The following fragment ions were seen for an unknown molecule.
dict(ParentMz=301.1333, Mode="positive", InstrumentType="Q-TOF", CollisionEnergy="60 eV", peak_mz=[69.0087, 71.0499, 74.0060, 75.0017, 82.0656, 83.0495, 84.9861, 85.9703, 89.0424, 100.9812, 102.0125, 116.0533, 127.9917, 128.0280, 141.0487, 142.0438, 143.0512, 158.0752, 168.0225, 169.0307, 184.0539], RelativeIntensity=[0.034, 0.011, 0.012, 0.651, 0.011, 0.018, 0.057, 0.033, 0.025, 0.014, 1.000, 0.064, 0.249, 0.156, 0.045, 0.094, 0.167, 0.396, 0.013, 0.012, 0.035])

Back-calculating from [M+H]+, 301.1333 - 1.0073 yields a neutral mass of 300.1260 Da.
My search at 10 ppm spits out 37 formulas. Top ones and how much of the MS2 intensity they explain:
C12H20N4O3S +1.4 ppm, 100%
C10H25N2O4PS -4.1 ppm, 93%
C10H17FN8S -6.9 ppm, 97%
Second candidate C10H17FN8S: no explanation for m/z 71.0499. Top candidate C12H20N4O3S: C4H7O+.
Final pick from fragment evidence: C12H20N4O3S, at +1.4 ppm, RDBE 5.
Breaking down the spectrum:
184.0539 C7H10N3OS+, loss of C5H11NO2
158.0752 C6H12N3S+, loss of C6H9NO3
142.0438 C5H8N3S+, loss of C7H13NO3
141.0487 C6H9N2S+, loss of C6H12N2O3
127.9917 C3H2N3OS+, loss of C9H19NO2
102.0125 C2H4N3S+, loss of C10H17NO3
84.9861 C2HN2S+, loss of C10H20N2O3
Record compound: 3-(5-tert-butyl-1,3,4-thiadiazol-2-yl)-1-[3-(hydroxymethyl)oxolan-3-yl]urea [C12H20N4O3S] CC(C)(C)c1nnc(NC(=O)NC2(CO)CCOC2)s1
